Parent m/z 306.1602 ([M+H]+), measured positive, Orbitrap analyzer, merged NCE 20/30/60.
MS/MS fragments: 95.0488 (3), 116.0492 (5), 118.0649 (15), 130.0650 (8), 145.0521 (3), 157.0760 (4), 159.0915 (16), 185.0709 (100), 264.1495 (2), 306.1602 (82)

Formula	C19H19N3O
Smiles	CCc1ccccc1NC(=O)c1cnn(-c2ccccc2)c1C
Name	N-(2-ethylphenyl)-5-methyl-1-phenyl-1H-pyrazole-4-carboxamide
